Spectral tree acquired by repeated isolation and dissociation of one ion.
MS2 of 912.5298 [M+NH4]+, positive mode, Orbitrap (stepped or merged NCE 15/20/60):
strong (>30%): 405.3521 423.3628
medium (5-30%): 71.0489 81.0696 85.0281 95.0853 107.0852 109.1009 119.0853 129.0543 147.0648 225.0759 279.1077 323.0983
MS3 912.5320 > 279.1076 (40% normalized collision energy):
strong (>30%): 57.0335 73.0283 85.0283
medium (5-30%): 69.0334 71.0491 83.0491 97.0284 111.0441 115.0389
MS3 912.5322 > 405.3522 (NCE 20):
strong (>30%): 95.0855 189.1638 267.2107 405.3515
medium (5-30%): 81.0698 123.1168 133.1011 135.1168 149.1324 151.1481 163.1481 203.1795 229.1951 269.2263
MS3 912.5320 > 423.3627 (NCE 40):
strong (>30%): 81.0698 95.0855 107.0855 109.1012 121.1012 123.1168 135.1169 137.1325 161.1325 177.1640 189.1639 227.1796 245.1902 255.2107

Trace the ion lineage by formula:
C47H78NO16+ -(C17H33NO16)-> C30H45+
C47H78NO16+ -(C17H31NO15)-> C30H47O+
Based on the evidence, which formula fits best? C47H74O16. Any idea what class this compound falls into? Prenol lipids / Terpene glycosides. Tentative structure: CC1OC(OC2C(O)C(C(=O)O)OC(OC3CCC4(C)C(CCC5(C)C4C=CC4=C6CC(C)(C)CC(O)C6(C)CCC45C)C3(C)C)C2OC2OCC(O)C(O)C2O)C(O)C(O)C1O. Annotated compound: challenge-149.
